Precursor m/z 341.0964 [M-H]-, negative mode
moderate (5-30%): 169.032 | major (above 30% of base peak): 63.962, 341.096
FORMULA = C18H18N2O3S
GROUPS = sulfonamide, benzene ring, pyridine, furan
SMILES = O=S(=O)(Cc1cccc(C)c1)NCc1ccc(-c2ccco2)nc1
INSTRUMENT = Orbitrap ID-X
COLLISION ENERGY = NCE 20%
